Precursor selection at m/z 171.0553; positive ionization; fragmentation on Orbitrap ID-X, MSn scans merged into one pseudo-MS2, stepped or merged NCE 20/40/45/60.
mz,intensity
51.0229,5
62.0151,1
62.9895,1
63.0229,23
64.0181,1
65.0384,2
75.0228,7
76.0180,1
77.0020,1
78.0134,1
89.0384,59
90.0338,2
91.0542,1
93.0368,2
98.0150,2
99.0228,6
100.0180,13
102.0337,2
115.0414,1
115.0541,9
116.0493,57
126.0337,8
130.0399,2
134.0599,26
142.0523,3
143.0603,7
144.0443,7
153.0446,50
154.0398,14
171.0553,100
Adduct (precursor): [M+H-H2O]+
Formula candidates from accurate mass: C10H8N2O2 (+0.1 ppm), C7H12ClF3 (+3.3 ppm), C5H9ClN6 (+4.6 ppm), C5H11F3N2S (-4.9 ppm)
Provide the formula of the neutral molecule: C10H8N2O2
Which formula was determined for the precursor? C10H7N2O+
Top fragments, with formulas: 153.0446 C10H5N2+, 143.0603 C9H7N2+, 126.0337 C9H4N+, 89.0384 C7H5+, 75.0228 C6H3+
Record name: 2-(1H-pyrazol-4-yl)benzoic acid
Structure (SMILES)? O=C(O)c1ccccc1-c1cn[nH]c1
